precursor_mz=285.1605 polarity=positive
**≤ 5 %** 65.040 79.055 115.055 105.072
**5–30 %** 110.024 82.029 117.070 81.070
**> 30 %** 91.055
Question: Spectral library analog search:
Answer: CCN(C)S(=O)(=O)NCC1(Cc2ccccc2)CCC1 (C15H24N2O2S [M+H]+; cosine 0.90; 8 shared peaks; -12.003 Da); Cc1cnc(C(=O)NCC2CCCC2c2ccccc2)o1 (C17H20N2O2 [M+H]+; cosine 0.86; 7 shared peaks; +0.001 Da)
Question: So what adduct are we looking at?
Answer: [M+H]+
Question: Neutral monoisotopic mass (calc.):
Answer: 284.1525
Question: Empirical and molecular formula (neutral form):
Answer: C17H20N2O2
Question: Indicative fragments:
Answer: 91.055 = benzyl/tropylium
Question: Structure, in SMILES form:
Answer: O=C(Cc1ccon1)NCC1(Cc2ccccc2)CCC1
Question: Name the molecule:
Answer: N-[(1-benzylcyclobutyl)methyl]-2-(1,2-oxazol-3-yl)acetamide
Question: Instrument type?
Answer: Bruker timsTOF Pro 2
Question: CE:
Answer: 40 eV
Question: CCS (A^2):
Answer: 163.2
